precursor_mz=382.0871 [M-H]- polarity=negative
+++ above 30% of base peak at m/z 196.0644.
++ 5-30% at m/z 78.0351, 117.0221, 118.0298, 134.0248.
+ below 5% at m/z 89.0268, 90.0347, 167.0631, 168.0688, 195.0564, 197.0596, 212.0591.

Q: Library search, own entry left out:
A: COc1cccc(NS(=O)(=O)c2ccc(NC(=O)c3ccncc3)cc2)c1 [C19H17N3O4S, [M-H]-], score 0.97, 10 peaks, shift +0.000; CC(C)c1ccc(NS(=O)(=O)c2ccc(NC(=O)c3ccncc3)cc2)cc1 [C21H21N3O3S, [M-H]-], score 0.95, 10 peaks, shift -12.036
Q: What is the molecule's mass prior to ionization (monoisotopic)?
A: 383.0940
Q: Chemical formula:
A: C19H17N3O4S
Q: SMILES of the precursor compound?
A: COc1ccccc1NS(=O)(=O)c1ccc(NC(=O)c2ccncc2)cc1
Q: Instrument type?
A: Bruker timsTOF Pro 2
Q: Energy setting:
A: 60 eV
Q: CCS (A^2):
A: 186.6
